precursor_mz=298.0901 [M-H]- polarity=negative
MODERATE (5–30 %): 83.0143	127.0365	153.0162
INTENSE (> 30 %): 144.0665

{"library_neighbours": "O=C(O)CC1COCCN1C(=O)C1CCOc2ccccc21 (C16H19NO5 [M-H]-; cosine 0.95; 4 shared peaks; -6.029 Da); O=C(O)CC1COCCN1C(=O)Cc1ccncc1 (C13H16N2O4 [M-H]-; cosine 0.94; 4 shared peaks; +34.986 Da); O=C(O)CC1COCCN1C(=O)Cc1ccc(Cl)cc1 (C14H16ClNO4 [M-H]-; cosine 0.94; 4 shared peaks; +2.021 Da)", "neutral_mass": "299.0969", "formula": "C14H15F2NO4", "fragments": "153.0162 C8H3F2O-; 144.0665 C6H10NO3-; 127.0365 C7H5F2-; 83.0143 C4H3O2-", "smiles": "C(C(=O)N1CCOCC1CC(=O)O)c1ccc(F)c(F)c1", "instrument": "Bruker timsTOF Pro 2", "collision_energy": "40 eV", "ccs": "169.2"}
